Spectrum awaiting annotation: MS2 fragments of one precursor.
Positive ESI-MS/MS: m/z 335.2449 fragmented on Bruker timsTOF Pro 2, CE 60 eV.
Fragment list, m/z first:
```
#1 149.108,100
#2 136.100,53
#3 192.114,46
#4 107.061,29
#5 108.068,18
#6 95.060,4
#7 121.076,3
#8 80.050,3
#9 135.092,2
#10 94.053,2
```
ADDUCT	[M+H]+
FORMULA	C18H30N4O2
NAME	N-(2-{5H,6H,7H,8H-imidazo[1,2-a]pyridin-2-yl}ethyl)-3-(2-methylpropyl)morpholine-4-carboxamide
SMILES	CC(C)CC1COCCN1C(=O)NCCc1cn2c(n1)CCCC2
